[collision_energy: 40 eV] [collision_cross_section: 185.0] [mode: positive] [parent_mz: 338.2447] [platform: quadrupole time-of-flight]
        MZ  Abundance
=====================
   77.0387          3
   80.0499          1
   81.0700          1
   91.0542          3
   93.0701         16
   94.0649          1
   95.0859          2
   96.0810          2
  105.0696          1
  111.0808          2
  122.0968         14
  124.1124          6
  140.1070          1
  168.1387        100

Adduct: [M+H]+
Formula: C18H31N3O3
Smiles: CCOC1CC2(CCN(CC(=O)N3CCCC(NC(C)=O)C3)C2)C1
